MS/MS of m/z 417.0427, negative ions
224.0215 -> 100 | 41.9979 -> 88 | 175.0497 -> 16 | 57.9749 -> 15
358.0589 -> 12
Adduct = [M-H]-
Neutral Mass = 418.0503
Formula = C18H15ClN4O4S
Diagnostic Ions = 41.9979 = cyanate
Class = Benzene and substituted derivatives / N-phenylthioureas
Smiles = COC(=O)c1ccc(NC(=S)NC(=O)c2ccc(Cn3cc(Cl)cn3)o2)cc1
Instrument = Orbitrap ID-X
Collision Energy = NCE 20
